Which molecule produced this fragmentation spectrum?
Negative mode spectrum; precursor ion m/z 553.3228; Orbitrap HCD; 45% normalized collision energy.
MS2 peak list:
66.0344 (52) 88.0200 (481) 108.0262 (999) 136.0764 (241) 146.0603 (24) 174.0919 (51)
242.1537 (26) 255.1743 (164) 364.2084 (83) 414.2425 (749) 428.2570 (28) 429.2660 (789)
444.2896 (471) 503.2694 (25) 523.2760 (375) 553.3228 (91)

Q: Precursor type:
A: [M-H]-
Q: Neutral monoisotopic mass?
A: 554.3320
Q: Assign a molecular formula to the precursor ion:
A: C33H43F2N2O3-
Q: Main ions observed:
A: 523.2760 C31H37F2N2O3-, 444.2896 C30H38NO2-, 429.2660 C29H35NO2-, 414.2425 C28H32NO2-, 255.1743 C18H23O-, 136.0764 C8H10NO-, 108.0262 C3H4F2NO-, 88.0200 C3H3FNO-
Q: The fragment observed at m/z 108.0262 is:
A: C3H4F2NO-
Q: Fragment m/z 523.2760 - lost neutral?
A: C2H6
Q: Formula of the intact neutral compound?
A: C33H44F2N2O3
Q: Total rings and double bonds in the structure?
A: 12
Q: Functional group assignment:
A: amide; ketone; nitrile
Q: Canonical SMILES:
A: C1CC(C)(C)CC2C3C(=O)C=C4C5(C)C=C(C#N)C(=O)C(C)(C)C5CCC4(C)C3(C)CCC12NC(=O)C(C)(F)F
Q: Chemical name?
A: Omaveloxolone
